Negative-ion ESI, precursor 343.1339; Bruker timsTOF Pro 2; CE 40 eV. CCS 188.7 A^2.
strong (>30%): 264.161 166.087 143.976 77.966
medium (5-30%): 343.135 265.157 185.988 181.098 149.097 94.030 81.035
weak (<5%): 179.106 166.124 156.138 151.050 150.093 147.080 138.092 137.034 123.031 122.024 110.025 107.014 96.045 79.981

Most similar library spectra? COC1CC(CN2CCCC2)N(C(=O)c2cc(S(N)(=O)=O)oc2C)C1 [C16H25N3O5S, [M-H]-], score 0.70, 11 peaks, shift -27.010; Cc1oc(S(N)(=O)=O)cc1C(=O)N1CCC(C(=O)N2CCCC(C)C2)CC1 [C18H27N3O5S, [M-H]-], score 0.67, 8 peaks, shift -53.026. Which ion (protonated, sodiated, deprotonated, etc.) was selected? [M-H]-. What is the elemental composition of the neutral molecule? C15H24N2O5S. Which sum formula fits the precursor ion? C15H23N2O5S-. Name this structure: 2-methyl-N-[(oxan-2-yl)methyl]-N-propyl-5-sulfamoylfuran-3-carboxamide. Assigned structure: C(C1CCCCO1)N(CCC)C(=O)c1cc(S(N)(=O)=O)oc1C.
